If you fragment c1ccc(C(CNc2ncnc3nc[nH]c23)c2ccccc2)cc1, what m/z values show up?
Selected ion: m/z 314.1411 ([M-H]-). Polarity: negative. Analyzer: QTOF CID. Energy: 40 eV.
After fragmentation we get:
92.0250:49, 107.0362:225, 117.0206:28 = C5HN4-, 118.0288:41 = C5H2N4-, 134.0472:999 = C5H4N5-, 146.0473:166 = C6H4N5-, 165.0705:32 = C13H9-, 167.0867:193 = C13H11-.
Ion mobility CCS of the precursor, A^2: 181.1
